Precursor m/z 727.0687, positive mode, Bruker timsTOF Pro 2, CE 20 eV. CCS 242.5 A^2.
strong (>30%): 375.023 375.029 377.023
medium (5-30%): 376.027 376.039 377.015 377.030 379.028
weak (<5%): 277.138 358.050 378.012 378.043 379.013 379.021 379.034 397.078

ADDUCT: [2M+Na]+
FORMULA: C16H14Cl2N2O3
